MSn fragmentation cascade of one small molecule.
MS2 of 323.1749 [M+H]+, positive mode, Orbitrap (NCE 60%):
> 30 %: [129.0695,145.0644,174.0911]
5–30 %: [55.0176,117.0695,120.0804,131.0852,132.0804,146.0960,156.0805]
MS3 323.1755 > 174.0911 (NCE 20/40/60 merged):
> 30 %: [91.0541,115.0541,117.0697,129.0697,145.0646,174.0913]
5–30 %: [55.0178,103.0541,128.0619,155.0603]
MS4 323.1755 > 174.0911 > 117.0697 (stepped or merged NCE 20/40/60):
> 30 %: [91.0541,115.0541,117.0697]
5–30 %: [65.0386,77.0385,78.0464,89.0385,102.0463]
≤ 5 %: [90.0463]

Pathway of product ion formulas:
C20H23N2O2+ -(C9H11NO)-> C11H12NO+ -(C2H3NO)-> C9H9+
- MolecularFormula: C20H22N2O2
- Inferred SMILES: Cc1ccc(NC(=O)CN2CC(c3ccccc3)CC2=O)cc1C
- Which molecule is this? N-(3,4-dimethylphenyl)-2-(2-oxo-4-phenyl-1-pyrrolidinyl)acetamide
